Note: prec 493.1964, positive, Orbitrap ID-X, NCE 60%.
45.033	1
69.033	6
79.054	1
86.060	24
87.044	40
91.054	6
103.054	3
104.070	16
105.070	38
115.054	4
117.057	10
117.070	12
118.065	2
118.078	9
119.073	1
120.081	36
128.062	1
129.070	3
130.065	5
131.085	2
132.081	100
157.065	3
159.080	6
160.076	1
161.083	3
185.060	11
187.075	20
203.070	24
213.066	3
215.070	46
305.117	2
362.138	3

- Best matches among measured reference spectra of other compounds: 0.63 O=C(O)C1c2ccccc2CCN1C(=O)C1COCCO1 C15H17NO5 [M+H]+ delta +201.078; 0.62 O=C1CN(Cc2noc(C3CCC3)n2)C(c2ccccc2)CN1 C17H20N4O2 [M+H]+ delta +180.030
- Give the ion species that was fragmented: [M+H]+
- Write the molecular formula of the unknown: C27H28N2O7
- In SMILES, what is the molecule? O=C(O)CCCNC(=O)C(Cc1ccccc1)NC(=O)COc1ccc2c3c(c(=O)oc2c1)CCC3
